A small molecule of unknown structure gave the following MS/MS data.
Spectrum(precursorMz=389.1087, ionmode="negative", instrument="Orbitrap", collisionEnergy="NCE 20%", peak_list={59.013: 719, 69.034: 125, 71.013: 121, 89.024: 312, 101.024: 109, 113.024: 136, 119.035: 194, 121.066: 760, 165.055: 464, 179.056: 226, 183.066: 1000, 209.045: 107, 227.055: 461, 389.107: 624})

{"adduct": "[M-H]-", "formula": "C16H22O11", "smiles": "CC1OC(=O)CC2C(C(=O)O)=COC(OC3OC(CO)C(O)C(O)C3O)C12"}
